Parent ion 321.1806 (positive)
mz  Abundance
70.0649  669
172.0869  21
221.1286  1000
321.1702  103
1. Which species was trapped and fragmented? [M+H]+
2. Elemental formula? C17H24N2O4
3. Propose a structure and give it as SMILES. COc1ccc(NC(=O)C2CCCN2C(=O)OC(C)(C)C)cc1
4. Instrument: Orbitrap ID-X
5. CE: NCE 20%
